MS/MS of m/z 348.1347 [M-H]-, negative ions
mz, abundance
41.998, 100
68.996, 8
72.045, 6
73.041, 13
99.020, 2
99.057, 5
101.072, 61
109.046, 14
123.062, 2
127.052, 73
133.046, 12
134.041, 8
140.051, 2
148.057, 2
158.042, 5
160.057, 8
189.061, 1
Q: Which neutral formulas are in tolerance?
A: C8H19F4N9S (-0.1 ppm), C11H25ClFN3O6 (+1.1 ppm), C15H19F4N3O2 (+1.8 ppm), C13H16FN9O2 (+2.5 ppm), C14H24ClF4NO2 (-3.4 ppm); 32 CHNOPSFCl formulas within 5 ppm
Q: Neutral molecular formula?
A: C15H19F4N3O2
Q: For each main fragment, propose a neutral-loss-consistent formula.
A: 127.052 C5H7N2O2-; 109.046 C7H6F-; 101.072 C4H9N2O-; 73.041 C2H5N2O-; 41.998 CNO-
Q: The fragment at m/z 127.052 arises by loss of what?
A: C10H11F4N
Q: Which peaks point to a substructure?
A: 41.998 = cyanate
Q: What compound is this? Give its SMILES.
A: C(=O)(CNC(=O)C(NCC(F)(F)F)c1ccc(F)cc1C)NCC
Q: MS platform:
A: Orbitrap ID-X
Q: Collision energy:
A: 60% (normalized)
